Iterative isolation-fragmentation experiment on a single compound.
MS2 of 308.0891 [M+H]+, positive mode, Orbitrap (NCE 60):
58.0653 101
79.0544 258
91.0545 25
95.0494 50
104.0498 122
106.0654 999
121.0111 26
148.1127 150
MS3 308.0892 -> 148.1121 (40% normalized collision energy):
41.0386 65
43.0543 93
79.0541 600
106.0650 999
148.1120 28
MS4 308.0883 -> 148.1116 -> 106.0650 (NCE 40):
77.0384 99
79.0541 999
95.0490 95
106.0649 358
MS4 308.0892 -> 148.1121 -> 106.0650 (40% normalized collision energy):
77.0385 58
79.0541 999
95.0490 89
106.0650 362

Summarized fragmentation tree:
C14H18N3OS2+ -(C4H4N2OS2)-> C10H14N+ -(C3H6)-> C7H8N+
C14H18N3OS2+ -(C4H4N2OS2)-> C10H14N+ -(C3H6)-> C7H8N+
Give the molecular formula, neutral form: C14H17N3OS2. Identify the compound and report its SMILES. Cc1nnc(SC(C(=O)NC(C)C)c2ccccc2)s1.
